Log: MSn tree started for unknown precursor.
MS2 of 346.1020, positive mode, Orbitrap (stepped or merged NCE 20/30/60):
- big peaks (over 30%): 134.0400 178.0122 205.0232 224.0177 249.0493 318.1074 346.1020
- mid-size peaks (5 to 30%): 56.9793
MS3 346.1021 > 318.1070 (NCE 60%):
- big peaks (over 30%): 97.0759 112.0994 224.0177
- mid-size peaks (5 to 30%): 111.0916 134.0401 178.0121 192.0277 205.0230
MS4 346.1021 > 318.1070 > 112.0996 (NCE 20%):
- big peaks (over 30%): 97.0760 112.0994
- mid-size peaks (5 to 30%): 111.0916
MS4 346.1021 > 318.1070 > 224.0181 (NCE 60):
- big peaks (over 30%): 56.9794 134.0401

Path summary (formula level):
C17H17FN3O2S+ -(CO)-> C16H17FN3OS+ -(C10H5FNOS)-> C6H12N2+
C17H17FN3O2S+ -(CO)-> C16H17FN3OS+ -(C3H11FN2)-> C13H6NOS+
Q: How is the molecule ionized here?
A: [M+H]+
Q: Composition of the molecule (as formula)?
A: C17H16FN3O2S
Q: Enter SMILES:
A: C1CN(C(=O)c2csc(-c3ccc(F)cc3)n2)CC(=O)N1C1CC1
